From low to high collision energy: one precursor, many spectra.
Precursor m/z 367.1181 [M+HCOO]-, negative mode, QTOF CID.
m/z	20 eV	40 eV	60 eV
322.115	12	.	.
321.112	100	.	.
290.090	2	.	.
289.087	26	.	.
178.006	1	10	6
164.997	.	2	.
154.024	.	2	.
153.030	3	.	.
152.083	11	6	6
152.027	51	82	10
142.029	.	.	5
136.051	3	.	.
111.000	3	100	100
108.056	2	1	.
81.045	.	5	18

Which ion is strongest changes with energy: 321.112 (C15H18ClN4O2-) at the low end, 111.000 (C6H4Cl-) at the high end.
fragments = 321.112 C15H18ClN4O2-, 289.087 C14H14ClN4O-, 178.006 C9H5ClNO-, 152.083 C7H10N3O-, 152.027 C8H7ClN-, 111.000 C6H4Cl-, 81.045 C4H5N2-
formula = C15H19ClN4O2
smiles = COCC(NC(=O)NCc1ccnn1C)c1ccc(Cl)cc1
